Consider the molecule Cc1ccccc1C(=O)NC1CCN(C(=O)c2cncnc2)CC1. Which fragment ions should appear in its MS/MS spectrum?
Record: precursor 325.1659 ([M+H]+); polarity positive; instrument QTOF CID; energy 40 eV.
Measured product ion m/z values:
* 91.055 -> 57.1 = C7H7+
* 107.024 -> 6.4 = C5H3N2O+
* 119.050 -> 100.0 = C8H7O+
Collision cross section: 256.9
